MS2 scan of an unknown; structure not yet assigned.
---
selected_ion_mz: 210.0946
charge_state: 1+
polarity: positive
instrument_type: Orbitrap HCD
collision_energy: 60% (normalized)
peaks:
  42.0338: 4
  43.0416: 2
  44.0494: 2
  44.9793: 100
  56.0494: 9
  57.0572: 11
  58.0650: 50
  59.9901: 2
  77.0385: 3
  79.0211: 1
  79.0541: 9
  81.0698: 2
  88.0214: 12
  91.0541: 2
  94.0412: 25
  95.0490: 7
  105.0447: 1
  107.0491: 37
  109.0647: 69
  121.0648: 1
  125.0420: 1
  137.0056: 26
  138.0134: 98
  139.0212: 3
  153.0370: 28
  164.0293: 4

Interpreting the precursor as [M+H]+ gives M = 210.0946 - 1.0073, i.e. 209.0873 Da.
Note: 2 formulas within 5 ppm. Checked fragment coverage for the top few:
C11H15NOS -0.5 ppm, 100%
C8H13F2NO3 +4.7 ppm, 16%
C8H13F2NO3 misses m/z 44.9793; C11H15NOS gets it as CHS+.
Formula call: C11H15NOS | -0.5 ppm | RDBE 5
Sub-formulas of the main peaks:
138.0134 C7H6OS+, loss of C4H10N
109.0647 C7H9O+, loss of C4H7NS
107.0491 C7H7O+, loss of C4H9NS
58.0650 C3H8N+, loss of C8H8OS
44.9793 CHS+, loss of C10H15NO
Which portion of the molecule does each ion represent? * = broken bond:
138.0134 *Sc1ccc(OC)cc1*
109.0647 *c1ccc(OC)cc1*
107.0491 *c1ccc(OC)cc1*
Assigned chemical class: Benzothiazepines
Assigned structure c1cc2c(cc1OC)CN(C)CCS2; molecular formula C11H15NOS.
